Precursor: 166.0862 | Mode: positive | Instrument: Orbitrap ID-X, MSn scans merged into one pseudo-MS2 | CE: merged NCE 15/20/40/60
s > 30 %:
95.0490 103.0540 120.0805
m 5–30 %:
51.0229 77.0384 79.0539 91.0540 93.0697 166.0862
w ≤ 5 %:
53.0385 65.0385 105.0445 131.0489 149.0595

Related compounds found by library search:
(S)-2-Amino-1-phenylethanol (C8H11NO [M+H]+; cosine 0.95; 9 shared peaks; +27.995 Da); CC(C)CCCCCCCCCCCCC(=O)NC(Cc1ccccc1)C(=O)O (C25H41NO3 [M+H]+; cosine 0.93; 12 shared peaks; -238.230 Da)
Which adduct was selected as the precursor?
[M+H]+
State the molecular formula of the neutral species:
C9H11NO2
Elemental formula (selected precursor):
C9H12NO2+
Which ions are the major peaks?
131.0489 C9H7O+, 120.0805 C8H10N+, 103.0540 C8H7+, 93.0697 C7H9+, 91.0540 C7H7+, 79.0539 C6H7+, 77.0384 C6H5+
Which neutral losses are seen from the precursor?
CH2O2 (formic acid (or H2O + CO)) to 120.0805, C2H5NO2 (glycine) to 91.0540
Output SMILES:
NC(Cc1ccccc1)C(=O)O
Can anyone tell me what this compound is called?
L-phenylalanine
Where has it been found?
Caenorhabditis elegans, Escherichia coli and others
